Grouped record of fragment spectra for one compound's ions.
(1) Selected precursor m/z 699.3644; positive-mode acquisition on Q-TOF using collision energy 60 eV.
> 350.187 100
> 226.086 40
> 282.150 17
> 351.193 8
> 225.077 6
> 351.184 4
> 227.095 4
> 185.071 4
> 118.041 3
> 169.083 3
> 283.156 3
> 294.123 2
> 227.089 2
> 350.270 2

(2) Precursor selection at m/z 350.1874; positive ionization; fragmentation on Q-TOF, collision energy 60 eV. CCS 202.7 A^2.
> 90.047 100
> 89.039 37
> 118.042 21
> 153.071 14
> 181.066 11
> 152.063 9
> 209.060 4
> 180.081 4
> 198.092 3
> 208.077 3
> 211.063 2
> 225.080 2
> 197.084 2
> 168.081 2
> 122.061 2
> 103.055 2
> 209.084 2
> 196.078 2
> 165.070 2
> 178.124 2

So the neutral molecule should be 349.1786 from 699.3644 as [2M+H]+; 349.1801 from 350.1874 as [M+H]+.
Q: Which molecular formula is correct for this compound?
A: C21H23N3O2
Q: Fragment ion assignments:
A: from the [2M+H]+ precursor, 350.187 C21H24N3O2+, 282.150 C18H20NO2+, 226.086 C14H12NO2+, 185.071 C11H9N2O+
Q: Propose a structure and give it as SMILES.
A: c1nccn1Cc1cccc(C(=O)Nc2cc(C(C)(C)C)ccc2O)c1
